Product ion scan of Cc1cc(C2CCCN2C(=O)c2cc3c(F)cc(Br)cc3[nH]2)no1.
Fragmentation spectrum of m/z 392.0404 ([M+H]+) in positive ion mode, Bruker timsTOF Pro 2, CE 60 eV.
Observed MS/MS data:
strong (>30%): 184.9401 211.9512 239.9462
medium (5-30%): 70.0658
weak (<5%): 93.0575 153.1027 161.0279
